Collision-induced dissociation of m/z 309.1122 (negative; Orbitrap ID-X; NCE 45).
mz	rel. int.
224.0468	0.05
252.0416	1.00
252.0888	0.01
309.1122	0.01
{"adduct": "[M-H]-", "formula": "C19H18O4", "rdbe": "11", "groups": "phenol; benzene ring", "smiles": "c1cc(O)cc2oc(=O)c(-c3ccc(OCCCC)cc3)cc12", "name": "3-(4-butoxyphenyl)-7-hydroxychromen-2-one"}
